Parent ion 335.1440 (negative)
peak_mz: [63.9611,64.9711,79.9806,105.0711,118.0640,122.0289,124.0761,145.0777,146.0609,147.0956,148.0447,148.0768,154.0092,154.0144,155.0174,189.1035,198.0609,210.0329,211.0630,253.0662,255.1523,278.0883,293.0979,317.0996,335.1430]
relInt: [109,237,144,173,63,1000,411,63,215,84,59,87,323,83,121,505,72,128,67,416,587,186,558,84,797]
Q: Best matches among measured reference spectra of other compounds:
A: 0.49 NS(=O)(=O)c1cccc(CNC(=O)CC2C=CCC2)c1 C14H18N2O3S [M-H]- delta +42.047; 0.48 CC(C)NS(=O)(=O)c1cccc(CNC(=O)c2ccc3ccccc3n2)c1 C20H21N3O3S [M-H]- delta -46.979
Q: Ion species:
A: [M-H]-
Q: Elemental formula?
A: C17H24N2O3S
Q: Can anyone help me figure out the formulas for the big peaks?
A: 293.0979 C14H17N2O3S-, 255.1523 C13H23N2OS-, 253.0662 C11H13N2O3S-, 154.0092 C7H6O2S-, 146.0609 C9H8NO-, 124.0761 C7H10NO-, 122.0289 C3H8NO2S-, 64.9711 HO2S-
Q: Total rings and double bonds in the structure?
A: 7
Q: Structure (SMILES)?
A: CC(C)NS(=O)(=O)c1cccc(CNC(=O)CC2C=CCC2)c1
Q: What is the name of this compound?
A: 2-(cyclopent-2-en-1-yl)-N-({3-[(propan-2-yl)sulfamoyl]phenyl}methyl)acetamide
Q: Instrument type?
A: Bruker timsTOF Pro 2
Q: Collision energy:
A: 40 eV
Q: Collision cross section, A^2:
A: 182.5
